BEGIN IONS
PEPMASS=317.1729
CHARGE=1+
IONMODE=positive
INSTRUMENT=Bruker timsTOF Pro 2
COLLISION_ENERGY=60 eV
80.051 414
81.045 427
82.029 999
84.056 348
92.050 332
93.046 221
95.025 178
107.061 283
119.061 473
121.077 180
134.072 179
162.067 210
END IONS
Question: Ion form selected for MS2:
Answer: [M+H]+
Question: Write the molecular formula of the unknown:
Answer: C15H20N6O2
Question: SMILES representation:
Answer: Cn1nncc1C(=O)NC1CCOC1c1cnn(CC2CC2)c1
